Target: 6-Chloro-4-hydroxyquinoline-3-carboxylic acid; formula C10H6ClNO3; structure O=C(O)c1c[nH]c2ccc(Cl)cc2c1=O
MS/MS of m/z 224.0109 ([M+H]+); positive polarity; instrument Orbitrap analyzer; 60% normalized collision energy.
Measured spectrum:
30-100%: 150.010 [C8H5ClN+] / 122.999 | 5-30%: 178.005 [C9H5ClNO+] / 162.010 [C9H5ClN+] / 224.011 [C10H7ClNO3+] | 0-5%: 114.034 [C8H4N+] / 132.044 / 168.021
